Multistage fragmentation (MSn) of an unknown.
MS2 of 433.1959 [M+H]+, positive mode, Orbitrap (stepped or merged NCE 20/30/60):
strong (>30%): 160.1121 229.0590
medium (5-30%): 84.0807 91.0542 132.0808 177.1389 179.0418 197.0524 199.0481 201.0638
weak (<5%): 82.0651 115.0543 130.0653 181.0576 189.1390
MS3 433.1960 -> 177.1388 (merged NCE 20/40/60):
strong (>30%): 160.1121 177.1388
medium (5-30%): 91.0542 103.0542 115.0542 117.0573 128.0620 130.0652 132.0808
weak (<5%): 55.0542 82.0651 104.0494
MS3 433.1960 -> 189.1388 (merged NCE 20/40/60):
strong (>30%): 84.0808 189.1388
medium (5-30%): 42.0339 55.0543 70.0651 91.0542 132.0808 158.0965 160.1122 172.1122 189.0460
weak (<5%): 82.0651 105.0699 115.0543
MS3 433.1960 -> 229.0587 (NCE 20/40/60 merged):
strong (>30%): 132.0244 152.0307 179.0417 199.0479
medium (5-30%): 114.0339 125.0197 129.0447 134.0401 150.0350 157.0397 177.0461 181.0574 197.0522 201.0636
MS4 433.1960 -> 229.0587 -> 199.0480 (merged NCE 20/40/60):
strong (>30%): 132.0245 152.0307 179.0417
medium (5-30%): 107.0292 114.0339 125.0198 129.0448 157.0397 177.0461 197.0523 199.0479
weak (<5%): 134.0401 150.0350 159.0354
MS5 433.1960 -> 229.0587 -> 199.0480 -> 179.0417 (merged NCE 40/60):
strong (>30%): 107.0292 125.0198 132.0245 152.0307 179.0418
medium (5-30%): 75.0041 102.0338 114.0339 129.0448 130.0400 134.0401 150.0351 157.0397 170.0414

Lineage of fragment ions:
C21H24F3N6O+ -(C10H7F3N4O)-> C11H17N2+
C21H24F3N6O+ -(C9H7F3N4O)-> C12H17N2+
Composition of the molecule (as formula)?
C21H23F3N6O
Compound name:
Vofopitant
Please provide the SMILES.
COc1ccc(-n2nnnc2C(F)(F)F)cc1CNC1CCCNC1c1ccccc1
